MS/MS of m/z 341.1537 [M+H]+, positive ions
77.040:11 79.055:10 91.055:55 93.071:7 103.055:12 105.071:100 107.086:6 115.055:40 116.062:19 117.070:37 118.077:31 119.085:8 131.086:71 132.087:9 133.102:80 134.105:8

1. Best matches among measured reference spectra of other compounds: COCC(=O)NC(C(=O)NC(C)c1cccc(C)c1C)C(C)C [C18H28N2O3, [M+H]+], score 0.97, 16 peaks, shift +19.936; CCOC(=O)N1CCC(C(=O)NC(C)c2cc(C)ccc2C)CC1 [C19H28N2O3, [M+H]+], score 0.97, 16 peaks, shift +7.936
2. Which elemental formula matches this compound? C16H24N2O4S
3. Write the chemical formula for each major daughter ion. 133.102 C10H13+, 131.086 C10H11+, 118.077 C9H10+, 117.070 C9H9+, 115.055 C9H7+, 105.071 C8H9+, 103.055 C8H7+, 91.055 C7H7+
4. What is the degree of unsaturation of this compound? 6
5. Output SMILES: Cc1cccc(C)c1CCNS(=O)(=O)N1CCC(C(=O)O)CC1
6. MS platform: Bruker timsTOF Pro 2
7. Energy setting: 60 eV
8. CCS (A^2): 169.6
